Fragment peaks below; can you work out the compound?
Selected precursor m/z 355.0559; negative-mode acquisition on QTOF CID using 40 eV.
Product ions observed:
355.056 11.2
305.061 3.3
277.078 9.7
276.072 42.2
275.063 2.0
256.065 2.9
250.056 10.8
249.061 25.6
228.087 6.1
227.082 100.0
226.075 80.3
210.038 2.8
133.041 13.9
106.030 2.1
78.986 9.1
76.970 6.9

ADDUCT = [M-H]-
NEUTRAL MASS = 356.0642
PRECURSOR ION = C15H13F2N2O4S-
FRAGMENTS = 276.072 C14H10F2N2O2-; 227.082 C13H11N2O2-; 226.075 C13H10N2O2-; 133.041 C7H5N2O-; 78.986 CH3O2S-
FORMULA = C15H14F2N2O4S
RDBE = 9
GROUPS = amide, aniline nitrogen, sulfonamide, benzene ring
SMILES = O=S(C)(=O)Nc1ccc(NC(=O)c2cccc(OC(F)F)c2)cc1
